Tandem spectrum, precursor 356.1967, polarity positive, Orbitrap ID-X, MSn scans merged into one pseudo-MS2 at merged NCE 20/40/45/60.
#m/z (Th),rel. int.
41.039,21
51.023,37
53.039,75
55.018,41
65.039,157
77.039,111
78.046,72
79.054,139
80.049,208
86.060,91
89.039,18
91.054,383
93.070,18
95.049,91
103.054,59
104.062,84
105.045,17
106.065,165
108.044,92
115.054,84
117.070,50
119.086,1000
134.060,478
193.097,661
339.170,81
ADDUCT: [M+NH4]+
CANDIDATE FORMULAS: C20H22N2O3 (-0.5 ppm), C8H22F4N8S (+1.3 ppm), C15H22F4N2O2 (+3.4 ppm), C20H25ClF2 (+4.7 ppm); 21 CHNOPSFCl formulas within 5 ppm
FORMULA: C20H22N2O3
FRAGMENTS: 193.097 C10H13N2O2+, 134.060 C8H8NO+, 119.086 C9H11+
DIAGNOSTIC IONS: 91.054 = benzyl/tropylium; 77.039 = phenyl
RDBE: 11
SMILES: CNC(=O)C1CN(C(=O)Cc2cc(C)ccc2C)c2ccccc2O1
